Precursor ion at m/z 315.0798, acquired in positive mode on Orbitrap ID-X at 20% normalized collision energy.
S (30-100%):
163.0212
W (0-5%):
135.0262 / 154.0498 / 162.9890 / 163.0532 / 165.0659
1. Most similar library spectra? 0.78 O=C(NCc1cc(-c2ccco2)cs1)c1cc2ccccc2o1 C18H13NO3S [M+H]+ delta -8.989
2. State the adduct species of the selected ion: [M+H]+
3. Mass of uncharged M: 314.0725
4. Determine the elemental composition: C16H14N2O3S
5. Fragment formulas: 165.0659 C8H9N2O2+, 163.0212 C9H7OS+
6. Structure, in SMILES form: Cn1cccc(C(=O)NCc2cc(-c3ccoc3)cs2)c1=O
